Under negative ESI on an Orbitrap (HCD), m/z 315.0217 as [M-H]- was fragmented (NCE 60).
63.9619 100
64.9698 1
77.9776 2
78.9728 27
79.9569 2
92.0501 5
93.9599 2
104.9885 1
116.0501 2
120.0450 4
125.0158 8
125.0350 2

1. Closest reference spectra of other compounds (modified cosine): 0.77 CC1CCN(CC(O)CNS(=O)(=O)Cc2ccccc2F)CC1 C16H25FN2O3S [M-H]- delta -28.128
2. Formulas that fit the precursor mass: C12H19Cl2FS2 (+0.2 ppm), C12H13ClN2O4S (+1.6 ppm), C14H9F4O2P (+4.3 ppm); 46 CHNOPSFCl formulas within 5 ppm
3. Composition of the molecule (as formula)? C12H13ClN2O4S
4. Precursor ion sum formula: C12H12ClN2O4S-
5. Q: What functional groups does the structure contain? imide; sulfonamide; benzene ring; aryl chloride
6. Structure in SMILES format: CN1C(=O)CC(NS(=O)(=O)Cc2ccccc2Cl)C1=O
